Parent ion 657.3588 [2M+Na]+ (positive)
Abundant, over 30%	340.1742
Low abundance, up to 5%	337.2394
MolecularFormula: C16H23N5O2
Instrument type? Bruker timsTOF Pro 2
Energy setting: 20/40/60 eV combined
Collision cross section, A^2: 250.8
